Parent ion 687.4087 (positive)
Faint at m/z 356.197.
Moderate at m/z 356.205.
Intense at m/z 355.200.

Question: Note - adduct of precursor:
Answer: [2M+Na]+
Question: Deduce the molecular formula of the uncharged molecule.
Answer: C19H28N2O3
Question: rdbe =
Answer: 7
Question: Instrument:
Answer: Bruker timsTOF Pro 2
Question: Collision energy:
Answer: 40 eV
Question: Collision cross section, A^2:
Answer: 273.1
